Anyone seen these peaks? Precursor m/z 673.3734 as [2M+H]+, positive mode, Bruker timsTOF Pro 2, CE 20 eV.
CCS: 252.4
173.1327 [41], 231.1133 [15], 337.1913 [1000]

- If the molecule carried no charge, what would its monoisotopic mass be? 336.1838
- Molecular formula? C21H24N2O2
- Determine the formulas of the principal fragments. 337.1913 C21H25N2O2+, 173.1327 C13H17+
- Please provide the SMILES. Cc1cccc(C2CCCCN2C(=O)c2cccc(C(N)=O)c2)c1C
